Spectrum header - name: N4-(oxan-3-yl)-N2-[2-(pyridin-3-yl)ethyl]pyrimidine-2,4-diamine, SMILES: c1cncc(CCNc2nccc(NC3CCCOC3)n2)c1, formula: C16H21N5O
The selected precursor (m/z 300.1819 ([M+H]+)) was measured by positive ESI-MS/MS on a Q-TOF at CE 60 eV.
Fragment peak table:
m/z,int,annotation
77.0387,0.13,C6H5+
78.0340,0.18,C5H4N+
79.0549,0.06,
80.0499,0.03,C5H6N+
94.0406,0.08,C4H4N3+
106.0659,1.00,C7H8N+
111.0672,0.22,C4H7N4+
123.0683,0.04,C5H7N4+
CCS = 173.7
